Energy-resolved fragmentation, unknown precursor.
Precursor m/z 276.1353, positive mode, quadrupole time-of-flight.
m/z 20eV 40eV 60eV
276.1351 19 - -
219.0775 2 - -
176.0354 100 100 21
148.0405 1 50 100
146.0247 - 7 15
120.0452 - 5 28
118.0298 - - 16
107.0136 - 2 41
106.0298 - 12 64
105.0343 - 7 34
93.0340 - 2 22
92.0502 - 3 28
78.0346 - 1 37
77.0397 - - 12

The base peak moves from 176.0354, C9H6NO3+, at the lowest energy to 148.0405, C8H6NO2+, at the highest.
Adduct	[M+H]+
Fragments	176.0354 C9H6NO3+; 148.0405 C8H6NO2+; 146.0247 C8H4NO2+; 120.0452 C7H6NO+; 118.0298 C7H4NO+; 106.0298 C6H4NO+; 105.0343 C7H5O+; 93.0340 C6H5O+
Formula	C14H17N3O3
Smiles	CC1CNCCN1C(=O)c1cccc2c1OCC(=O)N2
